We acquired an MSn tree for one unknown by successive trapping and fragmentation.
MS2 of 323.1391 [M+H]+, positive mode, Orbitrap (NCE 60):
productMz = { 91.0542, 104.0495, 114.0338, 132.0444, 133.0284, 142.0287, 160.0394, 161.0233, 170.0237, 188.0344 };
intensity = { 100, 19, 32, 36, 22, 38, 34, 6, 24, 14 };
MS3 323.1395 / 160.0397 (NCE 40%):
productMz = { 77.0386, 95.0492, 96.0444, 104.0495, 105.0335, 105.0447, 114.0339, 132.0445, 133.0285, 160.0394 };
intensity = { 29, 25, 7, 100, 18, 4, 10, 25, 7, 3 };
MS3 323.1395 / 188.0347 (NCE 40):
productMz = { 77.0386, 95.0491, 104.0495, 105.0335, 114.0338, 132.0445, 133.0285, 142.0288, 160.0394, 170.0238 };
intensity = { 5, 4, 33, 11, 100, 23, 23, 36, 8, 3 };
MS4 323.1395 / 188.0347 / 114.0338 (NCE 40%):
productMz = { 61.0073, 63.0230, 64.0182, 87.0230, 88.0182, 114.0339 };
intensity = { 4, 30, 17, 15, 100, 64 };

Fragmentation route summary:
C19H19N2O3+, minus C10H13NO gives C9H6NO2+
C19H19N2O3+, minus C9H13N gives C10H6NO3+, minus C2H2O3 gives C8H4N+
FORMULA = C19H18N2O3
CLASS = Phenylpropanoids and polyketides > Cinnamic acids and derivatives > Hydroxycinnamic acids and derivatives
SMILES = c1(CCCNC(=O)C(C#N)=Cc2ccc(O)c(O)c2)ccccc1
NAME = TYRPHOSTIN AG 555
